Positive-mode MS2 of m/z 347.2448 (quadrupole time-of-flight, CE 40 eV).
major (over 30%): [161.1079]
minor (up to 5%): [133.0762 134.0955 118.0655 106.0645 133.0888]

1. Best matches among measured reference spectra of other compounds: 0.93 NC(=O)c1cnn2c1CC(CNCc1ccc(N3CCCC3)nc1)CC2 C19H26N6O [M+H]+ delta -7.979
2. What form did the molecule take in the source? [M+H]+
3. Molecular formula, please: C19H30N4O2
4. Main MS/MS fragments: 161.1079 C10H13N2+; 133.0762 C8H9N2+
5. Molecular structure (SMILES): CN(C)C(=O)CC1(O)CCCN(Cc2ccc(N3CCCC3)nc2)C1
